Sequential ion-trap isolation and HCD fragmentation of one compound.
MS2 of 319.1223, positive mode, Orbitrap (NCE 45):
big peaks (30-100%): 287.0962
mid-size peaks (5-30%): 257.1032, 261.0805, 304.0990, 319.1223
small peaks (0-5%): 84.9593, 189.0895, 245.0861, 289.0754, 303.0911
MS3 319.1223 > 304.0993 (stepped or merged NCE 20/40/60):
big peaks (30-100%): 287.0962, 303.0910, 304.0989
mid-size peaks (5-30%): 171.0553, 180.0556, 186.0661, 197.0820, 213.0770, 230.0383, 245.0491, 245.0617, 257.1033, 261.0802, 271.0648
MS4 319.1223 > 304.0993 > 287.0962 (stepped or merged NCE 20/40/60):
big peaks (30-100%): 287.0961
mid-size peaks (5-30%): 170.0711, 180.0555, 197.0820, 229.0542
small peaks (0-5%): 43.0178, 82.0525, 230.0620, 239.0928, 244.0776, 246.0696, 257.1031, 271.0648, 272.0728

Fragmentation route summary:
C15H19N4O2S+ -(CH3)-> C14H16N4O2S+ -(HO)-> C14H15N4OS+
What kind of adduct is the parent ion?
[M+H]+
What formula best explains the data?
C15H18N4O2S
Give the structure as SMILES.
COc1ccc(NC(C)=O)cc1Nc1nc(SC)ncc1C
